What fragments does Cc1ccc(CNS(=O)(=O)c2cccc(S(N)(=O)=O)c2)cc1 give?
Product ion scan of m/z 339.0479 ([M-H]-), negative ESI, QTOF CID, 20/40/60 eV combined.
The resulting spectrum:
(78.9736,6) (HNO2S-)
(107.0610,9)
(156.0111,13) (C6H6NO2S-)
(171.0183,5)
(171.0224,8)
(171.0265,3)
(219.9753,26) (C6H6NO4S2-)
(234.9761,8)
(234.9839,29) (C6H7N2O4S2-)
(273.0743,4)
(339.0483,100) (C14H15N2O4S2-)
Ion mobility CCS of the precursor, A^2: 176.6
